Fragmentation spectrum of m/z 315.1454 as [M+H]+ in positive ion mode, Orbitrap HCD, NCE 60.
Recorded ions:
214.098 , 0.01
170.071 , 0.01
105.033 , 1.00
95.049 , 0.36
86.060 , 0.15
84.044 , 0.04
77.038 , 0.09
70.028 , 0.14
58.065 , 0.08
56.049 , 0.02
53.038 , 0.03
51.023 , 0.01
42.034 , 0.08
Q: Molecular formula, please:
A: C16H18N4O3
Q: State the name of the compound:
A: N-cyclopropyl-2-(5-phenyl-1,2,4-oxadiazol-3-yl)morpholine-4-carboxamide
Q: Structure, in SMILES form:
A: O=C(NC1CC1)N1CCOC(c2noc(-c3ccccc3)n2)C1
